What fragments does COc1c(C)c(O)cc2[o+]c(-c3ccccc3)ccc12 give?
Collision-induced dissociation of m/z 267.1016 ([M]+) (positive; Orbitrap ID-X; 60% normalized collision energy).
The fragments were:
105.033 (15), 118.041 (12), 147.044 (9, C9H7O2+), 153.070 (11), 167.086 (16), 170.073 (5), 181.065 (21), 195.081 (21, C14H11O+), 196.088 (9, C14H12O+), 197.060 (61), 207.081 (38, C15H11O+), 223.076 (100, C15H11O2+), 224.083 (72, C15H12O2+), 251.070 (64, C16H11O3+), 252.078 (64, C16H12O3+)
